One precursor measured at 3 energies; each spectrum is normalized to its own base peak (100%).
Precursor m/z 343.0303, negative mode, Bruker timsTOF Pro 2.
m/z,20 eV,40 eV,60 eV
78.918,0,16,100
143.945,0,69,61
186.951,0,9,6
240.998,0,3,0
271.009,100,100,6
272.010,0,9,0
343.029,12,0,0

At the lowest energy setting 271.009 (C10H12BrN2O2-) is the base peak; at the highest, 78.918 (Br-) is.
The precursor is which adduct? [M-H]-. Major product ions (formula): 271.009 C10H12BrN2O2-; 143.945 C4H3BrN-; 78.918 Br-. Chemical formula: C13H17BrN2O4. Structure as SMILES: O=C(O)CCN(C(=O)c1cc(Br)c[nH]1)C1CCOCC1.
